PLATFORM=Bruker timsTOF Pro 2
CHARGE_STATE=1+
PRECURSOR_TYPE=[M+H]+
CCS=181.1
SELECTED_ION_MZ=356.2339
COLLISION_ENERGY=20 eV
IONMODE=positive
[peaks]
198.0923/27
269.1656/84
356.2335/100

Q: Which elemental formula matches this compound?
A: C21H29N3O2
Q: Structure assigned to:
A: N-[2-methyl-2-(morpholin-4-yl)propyl]-1-(2-phenylethyl)-1H-pyrrole-2-carboxamide
Q: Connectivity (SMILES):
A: C1CN(C(C)(C)CNC(=O)c2cccn2CCc2ccccc2)CCO1
